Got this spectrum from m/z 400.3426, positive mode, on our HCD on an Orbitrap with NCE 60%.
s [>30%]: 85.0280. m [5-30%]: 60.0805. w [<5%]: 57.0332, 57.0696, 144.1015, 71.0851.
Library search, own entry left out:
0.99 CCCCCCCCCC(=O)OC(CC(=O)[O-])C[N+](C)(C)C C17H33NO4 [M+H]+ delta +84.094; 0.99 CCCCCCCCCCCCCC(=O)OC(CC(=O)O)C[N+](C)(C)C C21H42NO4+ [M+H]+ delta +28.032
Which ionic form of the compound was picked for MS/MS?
[M]+
MolecularFormula:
C23H46NO4+
Into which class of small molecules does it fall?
Fatty acid esters
Classification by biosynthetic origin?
Fatty acids; Fatty esters
What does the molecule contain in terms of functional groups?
carboxylic acid; ester; quaternary ammonium; long alkyl chain
Report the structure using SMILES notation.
CCCCCCCCCCCCCCCC(=O)OC(CC(=O)O)C[N+](C)(C)C
What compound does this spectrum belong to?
Palmitoylcarnitine
Producer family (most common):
Hominidae
